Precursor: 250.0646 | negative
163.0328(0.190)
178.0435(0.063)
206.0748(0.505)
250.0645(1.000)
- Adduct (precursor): [M-H]-
- Monoisotopic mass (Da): 251.0728
- Possible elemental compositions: C10H15ClFNO3 (-2.3 ppm), C11H13N3O2S (-3.9 ppm), C5H12F3N3O5 (-4.1 ppm), C9H7F2N7 (-4.9 ppm); 10 CHNOPSFCl formulas within 5 ppm
- Which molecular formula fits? C11H13N3O2S
- The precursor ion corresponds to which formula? C11H12N3O2S-
- What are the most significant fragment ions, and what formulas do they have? 206.0748 C10H12N3S-, 178.0435 C8H8N3S-, 163.0328 C8H7N2S-
- RDB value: 7
- Putative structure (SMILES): Cc1sc2ncnc(NC(C)C(=O)O)c2c1C
- Which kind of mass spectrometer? Orbitrap ID-X
- CE: NCE 20
